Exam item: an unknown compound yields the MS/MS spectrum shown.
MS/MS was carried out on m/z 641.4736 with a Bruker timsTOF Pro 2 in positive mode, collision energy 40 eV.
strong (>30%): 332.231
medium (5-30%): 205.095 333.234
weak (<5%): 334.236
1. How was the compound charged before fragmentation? [2M+Na]+
2. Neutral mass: 309.2416
3. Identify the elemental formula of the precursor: C34H62N6NaO4+
4. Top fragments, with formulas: 332.231 C17H31N3NaO2+; 205.095 C9H14N2NaO2+
5. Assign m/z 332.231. C17H31N3NaO2+
6. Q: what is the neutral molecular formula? C17H31N3O2
7. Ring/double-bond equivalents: 4
8. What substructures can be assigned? amide, urea, piperidine
9. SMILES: CCN(C(=O)NCC1CCCN(C(C)=O)C1)C1CC(C)(C)C1
